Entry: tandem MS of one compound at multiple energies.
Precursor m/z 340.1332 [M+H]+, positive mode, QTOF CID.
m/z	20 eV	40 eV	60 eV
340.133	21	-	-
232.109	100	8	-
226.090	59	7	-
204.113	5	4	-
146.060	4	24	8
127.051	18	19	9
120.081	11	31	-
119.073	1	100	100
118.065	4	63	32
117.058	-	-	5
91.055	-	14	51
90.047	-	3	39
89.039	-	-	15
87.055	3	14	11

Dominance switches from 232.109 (C12H14N3O2+) to 119.073 (C8H9N+) across the collision energy range.
Propose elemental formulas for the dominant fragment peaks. 232.109 C12H14N3O2+; 226.090 C11H16NO2S+; 146.060 C9H8NO+; 127.051 C5H7N2O2+; 120.081 C8H10N+; 119.073 C8H9N+; 118.065 C8H8N+; 91.055 C7H7+. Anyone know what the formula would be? C15H21N3O4S. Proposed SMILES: CC(C)S(=O)(=O)Cc1cccc(NCC(=O)N2CCNC2=O)c1. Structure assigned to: 1-[2-({3-[(propane-2-sulfonyl)methyl]phenyl}amino)acetyl]imidazolidin-2-one.
